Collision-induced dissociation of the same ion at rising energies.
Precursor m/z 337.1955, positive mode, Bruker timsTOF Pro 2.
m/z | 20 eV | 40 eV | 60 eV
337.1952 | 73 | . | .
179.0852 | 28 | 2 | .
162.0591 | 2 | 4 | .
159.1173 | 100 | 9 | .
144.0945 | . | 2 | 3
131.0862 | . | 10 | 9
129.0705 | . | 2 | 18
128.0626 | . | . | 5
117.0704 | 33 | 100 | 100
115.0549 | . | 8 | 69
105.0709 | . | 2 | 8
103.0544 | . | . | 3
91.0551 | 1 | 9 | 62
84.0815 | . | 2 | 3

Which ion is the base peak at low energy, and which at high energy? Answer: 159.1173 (C12H15+) and 117.0704 (C9H9+), respectively.
{"adduct": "[M+H]+", "fragments": "159.1173 C12H15+, 129.0705 C10H9+, 117.0704 C9H9+, 115.0549 C9H7+, 91.0551 C7H7+", "formula": "C18H28N2O2S", "smiles": "CC1(C)C(NCC2CCN(S(C)(=O)=O)C2)CC1c1ccccc1"}
